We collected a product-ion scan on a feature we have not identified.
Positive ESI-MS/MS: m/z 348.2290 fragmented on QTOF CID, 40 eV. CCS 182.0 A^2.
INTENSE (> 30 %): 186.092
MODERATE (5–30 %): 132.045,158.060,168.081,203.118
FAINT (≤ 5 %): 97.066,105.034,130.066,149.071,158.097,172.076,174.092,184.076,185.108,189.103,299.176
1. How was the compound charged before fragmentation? [M+H]+
2. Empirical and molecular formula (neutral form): C19H29N3O3
3. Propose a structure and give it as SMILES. COC1(CNC2CCCN(c3ccccc3C(N)=O)C2)CCOCC1
